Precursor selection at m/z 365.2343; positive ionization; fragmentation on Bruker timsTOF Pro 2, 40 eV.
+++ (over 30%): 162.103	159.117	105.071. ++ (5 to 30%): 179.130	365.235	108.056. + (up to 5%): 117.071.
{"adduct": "[M+H]+", "formula": "C22H28N4O", "smiles": "Cc1ccccc1C1(C(=O)NCC2CCCN2c2cccnn2)CCCC1"}
